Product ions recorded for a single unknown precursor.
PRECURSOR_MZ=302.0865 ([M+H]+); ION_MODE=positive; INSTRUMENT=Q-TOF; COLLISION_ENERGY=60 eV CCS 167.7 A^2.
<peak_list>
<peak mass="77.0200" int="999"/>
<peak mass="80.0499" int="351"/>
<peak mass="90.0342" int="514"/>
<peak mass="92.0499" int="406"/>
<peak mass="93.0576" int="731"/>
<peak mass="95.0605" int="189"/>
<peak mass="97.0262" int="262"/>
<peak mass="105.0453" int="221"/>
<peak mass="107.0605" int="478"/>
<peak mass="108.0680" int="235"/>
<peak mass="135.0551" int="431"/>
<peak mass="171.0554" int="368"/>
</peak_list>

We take [M+H]+, so the intact neutral weighs 302.0865 - 1.0073 = 301.0792 Da.
Formula: C11H10F3N5O2, +1.9 ppm, RDBE 8 (one of 42 candidates at 10 ppm).
Main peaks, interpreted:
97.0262 C3H4F3+, loss of C8H7N5O2
92.0499 C6H6N+, loss of C5H5F3N4O2
90.0342 C6H4N+, loss of C5H7F3N4O2
77.0200 C3H3F2+, loss of C8H8FN5O2
Assign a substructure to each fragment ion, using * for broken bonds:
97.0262 *CCC(F)(F)F
92.0499 *Nc1ccc(*)cc1
90.0342 *Nc1ccc(*)cc1
Note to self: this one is O=C(CCC(F)(F)F)Nc1ccc(-n2nn[nH]c2=O)cc1, C11H10F3N5O2.
